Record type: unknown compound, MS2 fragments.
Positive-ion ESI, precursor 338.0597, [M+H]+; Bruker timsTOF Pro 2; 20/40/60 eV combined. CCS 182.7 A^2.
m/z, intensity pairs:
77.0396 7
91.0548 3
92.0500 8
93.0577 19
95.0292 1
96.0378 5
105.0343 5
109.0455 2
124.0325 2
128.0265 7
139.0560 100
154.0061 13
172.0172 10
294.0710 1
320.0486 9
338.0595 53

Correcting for [M+H]+, the parent compound comes out at 338.0597 - 1.0073 = 337.0524 Da.
Taking C16H13ClFNO4 from the 97 candidates at 10 ppm (+2.1 ppm error, RDBE 10).
Major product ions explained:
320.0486 C16H12ClFNO3+, loss of water (H2O)
139.0560 C8H8FO+, loss of C8H6ClNO3
128.0265 C6H7ClN+, loss of C10H7FO4
93.0577 C6H7N+, loss of C10H7ClFO4
92.0500 C6H6N+, loss of C10H8ClFO4
The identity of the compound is COc1ccc(CC(=O)Nc2ccc(C(=O)O)c(Cl)c2)cc1F, formula C16H13ClFNO4.
Remember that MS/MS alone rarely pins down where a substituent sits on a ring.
